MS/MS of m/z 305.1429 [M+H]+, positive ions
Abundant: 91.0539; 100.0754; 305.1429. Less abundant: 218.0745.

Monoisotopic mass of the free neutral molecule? 304.1358. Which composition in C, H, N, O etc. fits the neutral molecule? C15H20N4OS. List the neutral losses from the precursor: C4H9NO (morpholine) to 218.0745. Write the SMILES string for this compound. Cn1c(CN2CCOCC2)nnc1SCc1ccccc1. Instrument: Orbitrap ID-X. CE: NCE 20%.
